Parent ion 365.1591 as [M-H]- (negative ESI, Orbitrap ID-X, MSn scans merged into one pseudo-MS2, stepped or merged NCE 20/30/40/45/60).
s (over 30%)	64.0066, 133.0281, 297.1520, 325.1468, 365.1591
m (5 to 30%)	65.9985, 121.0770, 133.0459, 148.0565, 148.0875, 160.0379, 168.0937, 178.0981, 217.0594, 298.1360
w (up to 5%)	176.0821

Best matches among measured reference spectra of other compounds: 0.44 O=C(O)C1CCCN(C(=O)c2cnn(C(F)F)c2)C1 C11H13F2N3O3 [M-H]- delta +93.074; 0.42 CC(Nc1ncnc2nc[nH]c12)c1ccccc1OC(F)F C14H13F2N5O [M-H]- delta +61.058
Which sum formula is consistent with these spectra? C18H21F3N4O
Which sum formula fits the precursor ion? C18H20F3N4O-
Annotated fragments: 325.1468 C18H18FN4O-; 298.1360 C17H17FN3O-; 297.1520 C17H18FN4-; 148.0875 C8H10N3-; 64.0066 C3N2-
2D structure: CC(C)Cn1ncc(NC(=O)N2CCc3cc(F)ccc3C2)c1C(F)F
